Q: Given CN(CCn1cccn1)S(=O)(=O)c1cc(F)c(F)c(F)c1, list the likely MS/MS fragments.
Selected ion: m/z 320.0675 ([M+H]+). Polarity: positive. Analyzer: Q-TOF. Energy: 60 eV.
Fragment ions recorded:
159.017 : 22%; 150.983 : 3%; 131.011 : 100%; 81.014 : 33%
